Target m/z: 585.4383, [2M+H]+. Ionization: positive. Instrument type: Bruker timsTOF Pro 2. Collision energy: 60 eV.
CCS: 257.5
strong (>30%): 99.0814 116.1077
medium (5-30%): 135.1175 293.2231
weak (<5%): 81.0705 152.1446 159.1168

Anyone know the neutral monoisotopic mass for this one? 292.2151. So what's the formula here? C17H28N2O2. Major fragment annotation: 293.2231 C17H29N2O2+, 152.1446 C10H18N+, 135.1175 C10H15+, 116.1077 C6H14NO+, 99.0814 C6H11O+. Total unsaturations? 5. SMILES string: O=C(NCC1CCOCC1)NC1CC2CC1C1CCCC21.
